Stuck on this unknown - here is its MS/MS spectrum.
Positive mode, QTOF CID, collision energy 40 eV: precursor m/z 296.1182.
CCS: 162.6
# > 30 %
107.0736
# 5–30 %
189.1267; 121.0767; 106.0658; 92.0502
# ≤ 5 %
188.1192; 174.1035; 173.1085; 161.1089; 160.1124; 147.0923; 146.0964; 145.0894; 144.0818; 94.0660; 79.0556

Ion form [M+H]+; neutral M computed as 296.1182 - 1.0073 = 295.1109.
28 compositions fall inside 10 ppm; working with C12H17N5O2S (+2.1 ppm; RDBE 7).
The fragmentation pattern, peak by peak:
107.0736 C7H9N+, loss of C5H9N4O2S
106.0658 C7H8N+, loss of C5H10N4O2S
92.0502 C6H6N+, loss of C6H12N4O2S
Portions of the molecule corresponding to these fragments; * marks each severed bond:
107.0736 *Cc1cc(C)ccn1
106.0658 *Cc1cc(C)ccn1
92.0502 *c1cc(C)ccn1
Assigned: 2-{[5-(2-methanesulfonylpropan-2-yl)-2H-1,2,3,4-tetrazol-2-yl]methyl}-4-methylpyridine / C12H17N5O2S / Cc1ccnc(Cn2nnc(C(C)(C)S(C)(=O)=O)n2)c1
